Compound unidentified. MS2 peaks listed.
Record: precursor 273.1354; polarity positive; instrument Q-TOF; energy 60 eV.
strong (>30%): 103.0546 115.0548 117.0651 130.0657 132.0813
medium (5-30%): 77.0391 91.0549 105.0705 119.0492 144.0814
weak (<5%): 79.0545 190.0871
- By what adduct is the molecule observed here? [M+H]+
- Composition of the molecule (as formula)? C14H16N4O2
- Structure, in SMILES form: Cn1ncnc1CN1Cc2ccccc2C(C(=O)O)C1
